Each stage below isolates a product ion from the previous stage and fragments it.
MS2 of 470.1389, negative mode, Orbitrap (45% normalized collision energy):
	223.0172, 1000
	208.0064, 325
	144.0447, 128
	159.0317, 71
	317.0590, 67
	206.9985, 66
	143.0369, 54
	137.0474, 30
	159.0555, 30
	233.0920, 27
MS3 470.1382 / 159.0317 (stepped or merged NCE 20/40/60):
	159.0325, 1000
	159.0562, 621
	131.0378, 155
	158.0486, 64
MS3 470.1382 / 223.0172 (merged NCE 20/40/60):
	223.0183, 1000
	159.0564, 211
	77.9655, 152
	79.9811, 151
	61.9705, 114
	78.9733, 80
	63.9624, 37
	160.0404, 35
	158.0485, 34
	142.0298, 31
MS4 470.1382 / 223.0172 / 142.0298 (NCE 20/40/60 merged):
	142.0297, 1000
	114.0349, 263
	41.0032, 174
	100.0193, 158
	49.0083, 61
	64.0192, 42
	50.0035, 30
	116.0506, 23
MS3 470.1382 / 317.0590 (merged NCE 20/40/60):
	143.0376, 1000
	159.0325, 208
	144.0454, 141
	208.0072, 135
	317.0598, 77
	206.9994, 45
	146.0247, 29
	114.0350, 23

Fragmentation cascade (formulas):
C23H24N3O6S-, minus C14H17NO3 gives C9H7N2O3S-, minus H3NO2S gives C9H4NO-
C23H24N3O6S-, minus C8H11NO2 gives C15H13N2O4S-
1. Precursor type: [M-H]-
2. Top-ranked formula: C23H25N3O6S
3. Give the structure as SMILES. COc1ccc(NC(=O)C2CCN(S(=O)(=O)c3ccc4[nH]c(=O)ccc4c3)CC2)c(OC)c1
